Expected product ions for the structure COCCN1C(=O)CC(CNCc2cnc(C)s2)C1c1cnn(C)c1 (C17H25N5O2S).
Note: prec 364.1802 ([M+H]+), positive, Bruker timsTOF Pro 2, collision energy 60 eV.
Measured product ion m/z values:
#1 '68.0488' '0.04' [C4H6N+]
#2 '70.9951' '0.33'
#3 '80.0497' '0.05' [C5H6N+]
#4 '80.0521' '0.02'
#5 '82.0657' '0.03' [C5H8N+]
#6 '94.0652' '0.11' [C6H8N+]
#7 '95.0613' '0.09' [C5H7N2+]
#8 '104.0508' '0.05' [C7H6N+]
#9 '105.0439' '0.04' [C6H5N2+]
#10 '110.0603' '0.02' [C6H8NO+]
#11 '112.0218' '1.00' [C5H6NS+]
#12 '113.0294' '0.48' [C5H7NS+]
#13 '114.0177' '0.03'
#14 '121.0762' '0.37' [C7H9N2+]
#15 '141.0465' '0.07' [C6H9N2S+]
#16 '141.0518' '0.04'
#17 '149.0716' '0.07' [C8H9N2O+]
#18 '192.1146' '0.02' [C10H14N3O+]
